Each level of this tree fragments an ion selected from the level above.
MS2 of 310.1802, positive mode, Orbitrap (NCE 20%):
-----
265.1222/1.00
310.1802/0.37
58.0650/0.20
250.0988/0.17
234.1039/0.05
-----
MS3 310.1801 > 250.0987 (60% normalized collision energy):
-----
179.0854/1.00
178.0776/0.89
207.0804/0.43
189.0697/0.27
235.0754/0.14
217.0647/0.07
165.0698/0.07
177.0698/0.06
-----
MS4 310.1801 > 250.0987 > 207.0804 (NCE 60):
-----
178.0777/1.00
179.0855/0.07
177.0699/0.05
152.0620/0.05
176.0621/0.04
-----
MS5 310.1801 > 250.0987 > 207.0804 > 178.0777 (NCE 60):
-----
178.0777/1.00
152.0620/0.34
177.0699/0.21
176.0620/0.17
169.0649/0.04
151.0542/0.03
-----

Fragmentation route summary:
C20H24NO2+ -(C3H10N)-> C17H14O2+ -(C2H3O)-> C15H11O+ -(CHO)-> C14H10+
Anyone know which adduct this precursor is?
[M+H]+
Molecular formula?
C20H23NO2
Biosynthetic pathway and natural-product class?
Alkaloids > Tyrosine alkaloids
Inferred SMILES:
COc1cc(CCN(C)C)c2ccc3ccccc3c2c1OC
Common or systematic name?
Atherosperminine
Reported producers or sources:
Annona muricata, Fissistigma glaucescens and others
